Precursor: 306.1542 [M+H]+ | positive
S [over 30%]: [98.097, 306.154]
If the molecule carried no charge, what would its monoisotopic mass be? 305.1463. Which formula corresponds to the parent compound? C12H18F3N5O. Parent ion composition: C12H19F3N5O+. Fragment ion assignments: 98.097 C6H12N+. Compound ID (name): 4-methyl-N-[3,3,3-trifluoro-2-(1H-1,2,4-triazol-1-yl)propyl]piperidine-2-carboxamide. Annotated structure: CC1CCNC(C(=O)NCC(n2cncn2)C(F)(F)F)C1. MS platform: Bruker timsTOF Pro 2. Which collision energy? stepped 20/40/60 eV. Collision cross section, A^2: 165.4.
